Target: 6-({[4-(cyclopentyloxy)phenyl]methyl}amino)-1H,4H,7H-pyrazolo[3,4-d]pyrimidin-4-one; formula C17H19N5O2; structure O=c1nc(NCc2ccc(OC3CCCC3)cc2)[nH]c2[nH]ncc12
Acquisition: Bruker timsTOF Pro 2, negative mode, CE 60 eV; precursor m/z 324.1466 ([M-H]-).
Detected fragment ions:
m/z       int       assignment
=============================
65.0150   45
92.0258   32
93.0355   61        C6H5O-
106.0292  161
107.0134  78
108.0204  330
118.0296  94        C7H4NO-
120.0461  614       C7H6NO-
132.0321  53        C5H2N5-
133.0153  315       C5HN4O-
145.0416  1000
149.0341  32
254.0684  166       C12H8N5O2-
CCS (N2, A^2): 190.8
